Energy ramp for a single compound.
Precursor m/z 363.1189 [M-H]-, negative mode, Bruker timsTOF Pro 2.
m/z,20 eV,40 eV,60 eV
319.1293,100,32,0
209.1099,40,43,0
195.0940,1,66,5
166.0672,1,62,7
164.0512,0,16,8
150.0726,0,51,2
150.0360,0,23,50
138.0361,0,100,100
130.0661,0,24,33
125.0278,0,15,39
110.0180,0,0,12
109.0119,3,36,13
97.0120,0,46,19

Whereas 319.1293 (C17H20FN2OS-) is the most intense fragment under gentle conditions, 138.0361 (C7H5FNO-) prevails under harsh ones.
FRAGMENTS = 319.1293 C17H20FN2OS-; 209.1099 C11H14FN2O-; 195.0940 C10H12FN2O-; 166.0672 C9H9FNO-; 164.0512 C9H7FNO-; 150.0726 C9H9FN-; 150.0360 C8H5FNO-; 138.0361 C7H5FNO-
FORMULA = C18H21FN2O3S
SMILES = COc1cc(N2CCN(Cc3cc(C(=O)O)sc3C)CC2)ccc1F
